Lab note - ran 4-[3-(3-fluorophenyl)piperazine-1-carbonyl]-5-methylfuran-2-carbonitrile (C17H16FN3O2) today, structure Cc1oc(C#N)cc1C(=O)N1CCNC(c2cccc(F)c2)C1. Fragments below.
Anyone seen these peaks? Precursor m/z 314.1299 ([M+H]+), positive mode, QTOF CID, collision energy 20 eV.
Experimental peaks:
> 30 % | 177.066	297.104
5–30 % | 314.131	134.024	155.119	138.072
≤ 5 % | 134.097	164.088	166.087
CCS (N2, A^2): 183.2
